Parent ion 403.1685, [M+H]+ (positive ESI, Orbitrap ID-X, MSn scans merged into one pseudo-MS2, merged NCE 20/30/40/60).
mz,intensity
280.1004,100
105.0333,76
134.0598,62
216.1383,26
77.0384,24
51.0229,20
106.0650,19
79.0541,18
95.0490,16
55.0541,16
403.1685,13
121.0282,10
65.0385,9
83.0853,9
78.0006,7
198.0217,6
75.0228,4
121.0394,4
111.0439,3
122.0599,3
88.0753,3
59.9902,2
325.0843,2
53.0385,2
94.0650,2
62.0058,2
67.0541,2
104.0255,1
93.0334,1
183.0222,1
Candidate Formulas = C21H26N2O4S (-0.3 ppm), C18H30ClF3O2S (+1.3 ppm), C21H23F5O2 (-1.5 ppm), C12H27ClN6O7 (-4.4 ppm); 70 CHNOPSFCl formulas within 5 ppm
Formula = C21H26N2O4S
Precursor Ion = C21H27N2O4S+
Groups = amide; methoxy; sulfonamide; benzene ring
Name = 4-[cyclohexyl(methyl)sulfamoyl]-N-(2-methoxyphenyl)benzamide
Smiles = COc1ccccc1NC(=O)c1ccc(S(=O)(=O)N(C)C2CCCCC2)cc1
